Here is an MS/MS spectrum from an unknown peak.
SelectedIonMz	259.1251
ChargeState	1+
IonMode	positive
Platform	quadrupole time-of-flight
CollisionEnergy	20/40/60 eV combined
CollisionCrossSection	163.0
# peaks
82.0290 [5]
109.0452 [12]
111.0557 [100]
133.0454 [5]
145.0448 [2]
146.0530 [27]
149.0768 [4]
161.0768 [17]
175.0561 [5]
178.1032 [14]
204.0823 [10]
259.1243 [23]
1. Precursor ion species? [M+H]+
2. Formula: C15H15FN2O
3. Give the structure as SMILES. C#CCNC(=O)N1CC=C(c2ccc(F)cc2)CC1
